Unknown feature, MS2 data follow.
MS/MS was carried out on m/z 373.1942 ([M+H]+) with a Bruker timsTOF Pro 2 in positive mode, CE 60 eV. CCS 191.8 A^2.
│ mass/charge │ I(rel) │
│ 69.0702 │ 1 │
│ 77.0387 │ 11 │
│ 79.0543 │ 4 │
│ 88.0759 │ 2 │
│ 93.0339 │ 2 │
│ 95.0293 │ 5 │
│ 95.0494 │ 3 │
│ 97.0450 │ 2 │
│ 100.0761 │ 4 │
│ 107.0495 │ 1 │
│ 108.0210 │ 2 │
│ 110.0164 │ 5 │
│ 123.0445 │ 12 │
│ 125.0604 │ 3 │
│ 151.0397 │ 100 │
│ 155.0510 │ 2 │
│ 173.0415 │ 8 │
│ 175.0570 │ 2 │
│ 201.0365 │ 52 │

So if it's [M+H]+, the molecule itself is 373.1942 - 1.0073 = 372.1869 Da.
Mass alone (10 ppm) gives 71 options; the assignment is C18H26F2N2O4, error +2.3 ppm, RDBE 6.
MS2 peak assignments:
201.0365 C9H7F2O3+, loss of C9H20N2O
173.0415 C8H7F2O2+, loss of C10H20N2O2
123.0445 C7H7O2+, loss of C11H20F2N2O2
100.0761 C5H10NO+, loss of C13H17F2NO3; methylene-morpholinium
79.0543 C6H7+, loss of C12H20F2N2O4
77.0387 C6H5+, loss of C12H22F2N2O4; phenyl
Structure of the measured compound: 4-(difluoromethoxy)-3-methoxy-N-[3-methyl-2-(morpholin-4-yl)butyl]benzamide, C18H26F2N2O4, COc1cc(C(=O)NCC(C(C)C)N2CCOCC2)ccc1OC(F)F.
